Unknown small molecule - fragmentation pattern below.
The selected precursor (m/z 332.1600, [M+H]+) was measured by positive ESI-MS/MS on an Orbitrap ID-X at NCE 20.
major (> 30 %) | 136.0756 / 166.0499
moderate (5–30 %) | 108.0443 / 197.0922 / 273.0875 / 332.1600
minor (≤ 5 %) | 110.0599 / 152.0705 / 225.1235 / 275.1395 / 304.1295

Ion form [M+H]+; neutral M computed as 332.1600 - 1.0073 = 331.1527.
5 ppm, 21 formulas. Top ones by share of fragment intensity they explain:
C15H23F2N3OS -0.8 ppm, 100%
C12H22ClN7O2 +1.1 ppm, 96%
C17H21N3O4 -1.5 ppm, 100%
C14H22FN3O5 -4.9 ppm, 100%
Tie-break: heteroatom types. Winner C17H21N3O4 (-1.5 ppm, RDBE 9); runner-up C14H22FN3O5 needs more element kinds.
Annotated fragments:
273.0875 C14H13N2O4+, loss of C3H9N
197.0922 C9H13N2O3+, loss of C8H9NO
166.0499 C8H8NO3+, loss of C9H14N2O
136.0756 C8H10NO+, loss of C9H12N2O3
108.0443 C6H6NO+, loss of C11H16N2O3
Interpreted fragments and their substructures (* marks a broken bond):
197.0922 *N(C)C(=O)c1ccc(OC)nc1OC
166.0499 *C(=O)c1ccc(OC)nc1OC
136.0756 *Cc1cccnc1OCC
Solution: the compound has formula C17H21N3O4 and SMILES CCOc1ncccc1CN(C)C(=O)c1ccc(OC)nc1OC.
